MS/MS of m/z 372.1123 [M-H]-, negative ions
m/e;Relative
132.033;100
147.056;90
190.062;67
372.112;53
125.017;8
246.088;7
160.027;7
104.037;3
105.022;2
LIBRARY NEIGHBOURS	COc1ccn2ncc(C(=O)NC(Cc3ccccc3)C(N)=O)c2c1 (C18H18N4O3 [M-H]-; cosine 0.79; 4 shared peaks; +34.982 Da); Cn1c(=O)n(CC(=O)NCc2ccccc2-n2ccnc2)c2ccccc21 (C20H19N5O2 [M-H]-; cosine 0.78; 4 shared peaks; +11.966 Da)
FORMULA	C19H20ClN3O3
PRECURSOR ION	C19H19ClN3O3-
FRAGMENTS	190.062 C9H8N3O2-, 147.056 C8H7N2O-, 125.017 C7H6Cl-
SMILES	COc1cccc2c(C(=O)NC(C)(CO)Cc3ccc(Cl)cc3)cnn12
NAME	N-{2-[(4-chlorophenyl)methyl]-1-hydroxypropan-2-yl}-7-methoxypyrazolo[1,5-a]pyridine-3-carboxamide
INSTRUMENT	Bruker timsTOF Pro 2
COLLISION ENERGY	20/40/60 eV combined
CCS	190.9
